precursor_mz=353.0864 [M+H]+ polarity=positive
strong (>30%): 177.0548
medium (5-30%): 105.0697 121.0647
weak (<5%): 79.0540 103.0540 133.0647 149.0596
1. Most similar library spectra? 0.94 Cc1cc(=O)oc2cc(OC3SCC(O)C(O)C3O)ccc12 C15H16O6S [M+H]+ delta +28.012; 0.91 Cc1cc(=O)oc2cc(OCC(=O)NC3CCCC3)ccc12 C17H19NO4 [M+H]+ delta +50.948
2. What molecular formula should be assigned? C16H16O9
3. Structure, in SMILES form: Cc1cc(=O)oc2cc(OC3OC(C(=O)O)C(O)C(O)C3O)ccc12
4. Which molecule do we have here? 4-Methylumbelliferylglucuronide
5. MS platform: Orbitrap ID-X
6. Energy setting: NCE 60
